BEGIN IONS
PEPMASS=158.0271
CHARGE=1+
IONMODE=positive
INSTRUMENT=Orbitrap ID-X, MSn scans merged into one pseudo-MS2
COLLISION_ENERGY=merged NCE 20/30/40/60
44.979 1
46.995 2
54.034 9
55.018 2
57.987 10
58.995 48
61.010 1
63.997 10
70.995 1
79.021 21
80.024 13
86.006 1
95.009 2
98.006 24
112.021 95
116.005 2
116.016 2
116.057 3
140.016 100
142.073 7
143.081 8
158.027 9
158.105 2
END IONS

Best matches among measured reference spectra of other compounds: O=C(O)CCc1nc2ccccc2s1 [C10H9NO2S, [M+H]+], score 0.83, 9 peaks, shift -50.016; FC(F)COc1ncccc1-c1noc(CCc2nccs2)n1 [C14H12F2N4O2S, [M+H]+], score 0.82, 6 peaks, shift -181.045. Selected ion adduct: [M+H]+. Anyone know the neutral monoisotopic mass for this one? 157.0197. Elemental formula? C6H7NO2S. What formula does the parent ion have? C6H8NO2S+. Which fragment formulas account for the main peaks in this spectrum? 140.016 C6H6NOS+, 112.021 C5H6NS+, 98.006 C4H4NS+. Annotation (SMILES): O=C(O)CCc1nccs1. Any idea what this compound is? 3-(2-Thiazolyl)propionic acid.
